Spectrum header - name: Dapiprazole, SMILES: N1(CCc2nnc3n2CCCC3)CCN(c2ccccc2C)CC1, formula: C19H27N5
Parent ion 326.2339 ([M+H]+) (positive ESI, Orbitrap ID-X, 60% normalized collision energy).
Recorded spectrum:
- LOW, 0-5%: 44.0493 [C2H6N+] 117.0570 [C8H7N+] 130.0648 [C9H8N+] 150.1025 [C8H12N3+]
- MID, 5-30%: 42.0337 [C2H4N+] 118.0648 [C8H8N+] 131.0727 [C9H9N+] 174.1149 [C11H14N2+] 189.1384 [C12H17N2+]
- HIGH, 30-100%: 70.0648 [C4H8N+] 146.0961 [C10H12N+]
